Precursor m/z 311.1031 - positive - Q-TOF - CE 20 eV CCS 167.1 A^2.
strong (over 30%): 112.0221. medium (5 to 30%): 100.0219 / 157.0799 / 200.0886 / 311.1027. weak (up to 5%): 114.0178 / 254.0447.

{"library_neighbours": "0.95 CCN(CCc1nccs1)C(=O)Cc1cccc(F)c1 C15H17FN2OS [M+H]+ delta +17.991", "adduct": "[M+H]+", "neutral_mass": "310.0951", "formula": "C15H16F2N2OS", "fragments": "200.0886 C10H12F2NO+, 157.0799 C7H13N2S+, 112.0221 C5H6NS+, 100.0219 C4H6NS+", "smiles": "n1ccsc1CCN(CC)C(=O)Cc1ccc(F)c(F)c1", "name": "2-(3,4-difluorophenyl)-N-ethyl-N-[2-(1,3-thiazol-2-yl)ethyl]acetamide"}
